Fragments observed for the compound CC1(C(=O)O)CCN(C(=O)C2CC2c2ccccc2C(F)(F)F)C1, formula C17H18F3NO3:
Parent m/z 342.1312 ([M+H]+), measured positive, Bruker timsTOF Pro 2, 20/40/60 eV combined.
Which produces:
mz,intensity,formula
342.1319,100,C17H19F3NO3+
322.1255,62,C17H18F2NO3+
296.1261,8,C16H17F3NO+
213.0529,39,C11H8F3O+
195.0447,27,
193.0467,69,
173.0412,11,
165.0523,26,
164.0438,13,
147.0610,10,
145.0455,23,
144.0580,28,
130.0872,31,C6H12NO2+
128.0714,9,C6H10NO2+
115.0550,9,
112.0765,8,C6H10NO+
84.0819,30,C5H10N+
